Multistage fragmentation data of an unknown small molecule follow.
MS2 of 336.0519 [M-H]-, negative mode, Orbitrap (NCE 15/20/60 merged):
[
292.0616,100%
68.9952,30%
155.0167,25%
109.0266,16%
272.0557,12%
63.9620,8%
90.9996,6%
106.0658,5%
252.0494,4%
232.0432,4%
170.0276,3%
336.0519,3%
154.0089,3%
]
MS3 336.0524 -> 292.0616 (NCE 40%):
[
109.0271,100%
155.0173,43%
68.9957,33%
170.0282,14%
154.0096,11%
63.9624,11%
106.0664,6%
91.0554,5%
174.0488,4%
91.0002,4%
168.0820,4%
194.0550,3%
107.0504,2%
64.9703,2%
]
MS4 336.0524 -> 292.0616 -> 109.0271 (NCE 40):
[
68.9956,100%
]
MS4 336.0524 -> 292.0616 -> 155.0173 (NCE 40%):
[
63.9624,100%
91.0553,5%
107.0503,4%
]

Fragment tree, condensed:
C13H13F3NO4S- -(CO2)-> C12H13F3NO2S- -(C8H9NO2S)-> C4H4F3-
C13H13F3NO4S- -(CO2)-> C12H13F3NO2S- -(C5H6F3N)-> C7H7O2S-
{"formula": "C13H14F3NO4S", "smiles": "Cc1cccc(S(=O)(=O)N2CCC(C(=O)O)(C(F)(F)F)C2)c1"}
